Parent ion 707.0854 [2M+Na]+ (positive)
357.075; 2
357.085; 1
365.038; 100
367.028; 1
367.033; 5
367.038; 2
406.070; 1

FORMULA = C14H12F2N2O4S
INSTRUMENT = Bruker timsTOF Pro 2
COLLISION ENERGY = stepped 20/40/60 eV
CCS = 243.1
